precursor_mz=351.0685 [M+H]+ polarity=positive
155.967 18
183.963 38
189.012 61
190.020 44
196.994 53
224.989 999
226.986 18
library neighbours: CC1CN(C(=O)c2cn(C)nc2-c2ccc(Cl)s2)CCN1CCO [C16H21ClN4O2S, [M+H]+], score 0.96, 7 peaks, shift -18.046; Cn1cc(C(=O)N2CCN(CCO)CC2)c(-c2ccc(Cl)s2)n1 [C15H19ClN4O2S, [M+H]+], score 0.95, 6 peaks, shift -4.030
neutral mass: 350.0604
candidate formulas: C15H15ClN4O2S (+2.3 ppm), C13H20ClN2O3PS (-2.4 ppm), C15H12ClFN4O3 (+8.6 ppm), C10H17F3N2O4S2 (+8.7 ppm); 133 CHNOPSFCl formulas within 10 ppm
formula: C15H15ClN4O2S
fragments: 224.989 C9H6ClN2OS+, 196.994 C8H6ClN2S+, 189.012 C9H5N2OS+
smiles: Cn1cc(C(=O)N2CC(=O)N(C3CC3)C2)c(-c2ccc(Cl)s2)n1
instrument: Bruker timsTOF Pro 2
collision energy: 40 eV
ccs: 183.6
